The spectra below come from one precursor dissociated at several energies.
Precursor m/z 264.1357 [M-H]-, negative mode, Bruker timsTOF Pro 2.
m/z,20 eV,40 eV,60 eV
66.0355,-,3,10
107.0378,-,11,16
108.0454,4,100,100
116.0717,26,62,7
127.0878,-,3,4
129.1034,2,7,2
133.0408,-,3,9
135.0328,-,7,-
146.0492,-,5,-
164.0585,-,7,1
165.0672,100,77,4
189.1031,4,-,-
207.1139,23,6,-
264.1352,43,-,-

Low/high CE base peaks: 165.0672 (C8H9N2O2-) / 108.0454 (C6H6NO-).
Q: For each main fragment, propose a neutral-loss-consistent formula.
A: 207.1139 C11H15N2O2-; 165.0672 C8H9N2O2-; 108.0454 C6H6NO-; 107.0378 C6H5NO-; 66.0355 C4H4N-
Q: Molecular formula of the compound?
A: C13H19N3O3
Q: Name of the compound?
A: N-methyl-2-[1-(6-methyl-2-oxo-1,2-dihydropyridin-3-yl)-N-propylformamido]acetamide
Q: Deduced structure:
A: CCCN(CC(=O)NC)C(=O)c1ccc(C)[nH]c1=O
